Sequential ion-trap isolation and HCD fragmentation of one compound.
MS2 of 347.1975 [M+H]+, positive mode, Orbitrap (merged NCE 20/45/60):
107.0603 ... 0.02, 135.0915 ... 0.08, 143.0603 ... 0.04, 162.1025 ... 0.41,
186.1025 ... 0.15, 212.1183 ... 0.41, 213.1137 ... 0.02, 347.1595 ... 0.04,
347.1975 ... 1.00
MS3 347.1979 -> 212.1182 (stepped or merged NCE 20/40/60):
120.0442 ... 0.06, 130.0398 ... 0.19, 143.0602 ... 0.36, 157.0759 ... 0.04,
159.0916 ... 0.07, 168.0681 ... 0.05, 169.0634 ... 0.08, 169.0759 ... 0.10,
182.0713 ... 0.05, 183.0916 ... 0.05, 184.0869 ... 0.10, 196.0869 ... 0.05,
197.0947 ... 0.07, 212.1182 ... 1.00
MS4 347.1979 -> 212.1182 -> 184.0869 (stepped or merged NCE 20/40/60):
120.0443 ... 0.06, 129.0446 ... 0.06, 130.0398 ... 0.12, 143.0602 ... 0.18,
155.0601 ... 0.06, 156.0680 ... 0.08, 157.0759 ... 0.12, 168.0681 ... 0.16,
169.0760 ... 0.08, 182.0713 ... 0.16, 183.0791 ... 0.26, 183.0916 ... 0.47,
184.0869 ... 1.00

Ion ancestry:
C20H23N6+ -(C7H9N3)-> C13H14N3+ -(C2H4)-> C11H10N3+
1. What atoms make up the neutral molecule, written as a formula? C20H22N6
2. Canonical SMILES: n1c(C)c(N2CCN(c3ncnc4c3CCC4)CC2)nc2ccccc12
